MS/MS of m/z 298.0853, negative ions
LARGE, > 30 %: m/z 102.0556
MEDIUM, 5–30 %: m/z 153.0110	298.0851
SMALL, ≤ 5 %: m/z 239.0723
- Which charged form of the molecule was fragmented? [M-H]-
- Candidate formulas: C14H18ClNO4 (+0.5 ppm), C13H15F2N3OS (+7.3 ppm), C12H17ClF3NO2 (+8.6 ppm), C15H16F3NS (-10.0 ppm); 39 CHNOPSFCl formulas within 10 ppm
- Anyone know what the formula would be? C14H18ClNO4
- Fragmentation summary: 153.0110 C8H6ClO-; 102.0556 C4H8NO2-
- Predicted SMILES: COc1ccc(CCC(=O)N(C)C(C)C(=O)O)cc1Cl
- MS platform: Bruker timsTOF Pro 2
- Energy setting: 20/40/60 eV combined
- Collision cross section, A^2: 172.7
